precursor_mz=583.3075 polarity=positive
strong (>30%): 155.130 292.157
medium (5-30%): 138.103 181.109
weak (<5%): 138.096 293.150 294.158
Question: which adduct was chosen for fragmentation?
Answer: [2M+H]+
Question: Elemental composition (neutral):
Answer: C14H18FN5O
Question: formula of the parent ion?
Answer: C28H37F2N10O2+
Question: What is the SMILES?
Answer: CC(C)c1nnc(CNC(=O)Nc2ccccc2F)n1C
Question: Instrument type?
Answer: Bruker timsTOF Pro 2
Question: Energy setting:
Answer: 40 eV
Question: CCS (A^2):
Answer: 237.1
